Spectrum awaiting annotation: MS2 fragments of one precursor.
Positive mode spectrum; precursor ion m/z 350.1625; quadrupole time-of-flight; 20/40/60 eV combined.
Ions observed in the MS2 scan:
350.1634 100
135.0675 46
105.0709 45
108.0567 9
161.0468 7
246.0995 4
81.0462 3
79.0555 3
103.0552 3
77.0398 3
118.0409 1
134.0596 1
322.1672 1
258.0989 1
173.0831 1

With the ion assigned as [M+H]+, the free molecule has mass 350.1625 - 1.0073 = 349.1552.
Mass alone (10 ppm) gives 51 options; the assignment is C19H19N5O2, error +3.9 ppm, RDBE 13.
Peak-by-peak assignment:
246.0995 C11H12N5O2+, loss of C8H8
161.0468 C7H5N4O+, loss of C12H15NO
135.0675 C6H7N4+, loss of C13H13NO2
105.0709 C8H9+, loss of C11H11N5O2
Fragment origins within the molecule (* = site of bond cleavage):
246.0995 *N1C(=O)CCC1C(=O)Nc1ccc2ncnn2c1
161.0468 *C(=O)Nc1ccc2ncnn2c1
135.0675 *Nc1ccc2ncnn2c1
105.0709 *Cc1ccc(C)cc1
Annotation: Cc1ccc(CN2C(=O)CCC2C(=O)Nc2ccc3ncnn3c2)cc1, C19H19N5O2
